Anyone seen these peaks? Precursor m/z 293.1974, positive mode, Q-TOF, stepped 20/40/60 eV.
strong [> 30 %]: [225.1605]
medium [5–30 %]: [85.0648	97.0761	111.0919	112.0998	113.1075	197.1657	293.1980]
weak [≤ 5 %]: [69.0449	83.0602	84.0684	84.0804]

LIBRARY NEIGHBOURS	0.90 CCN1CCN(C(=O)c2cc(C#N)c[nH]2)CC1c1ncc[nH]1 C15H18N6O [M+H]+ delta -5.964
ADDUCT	[M+H]+
NEUTRAL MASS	292.1899
CANDIDATE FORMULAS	C15H24N4O2 (+0.7 ppm), C12H25FN4O3 (-3.2 ppm), C14H29ClN2O2 (-5.6 ppm), C11H20N10 (+9.9 ppm), C15H29FO2S (+9.9 ppm); 12 CHNOPSFCl formulas within 10 ppm
FORMULA	C15H24N4O2
FRAGMENTS	225.1605 C12H21N2O2+; 113.1075 C6H13N2+; 112.0998 C6H12N2+
SMILES	CCN1CCN(C(=O)C2CCCCO2)CC1c1ncc[nH]1
